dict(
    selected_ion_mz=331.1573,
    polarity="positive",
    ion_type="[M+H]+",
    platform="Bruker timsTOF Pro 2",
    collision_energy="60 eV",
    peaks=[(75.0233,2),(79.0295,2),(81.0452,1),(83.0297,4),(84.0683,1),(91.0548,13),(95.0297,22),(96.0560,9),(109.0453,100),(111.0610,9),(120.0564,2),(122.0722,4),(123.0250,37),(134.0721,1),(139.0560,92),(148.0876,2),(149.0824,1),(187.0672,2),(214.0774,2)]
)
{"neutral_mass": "330.1492", "precursor_ion": "C17H20FN4O2+", "fragments": "139.0560 C8H8FO+, 123.0250 C7H4FO+, 109.0453 C7H6F+", "diagnostic_ions": "109.0453 = fluorobenzyl; 91.0548 = benzyl/tropylium", "formula": "C17H19FN4O2", "rdbe": "10", "groups": "ester; methoxy; tertiary amine; aniline nitrogen; benzene ring; piperazine; aryl fluoride", "smiles": "COC(=O)C(c1ccc(F)cc1)N1CCN(c2cnccn2)CC1"}
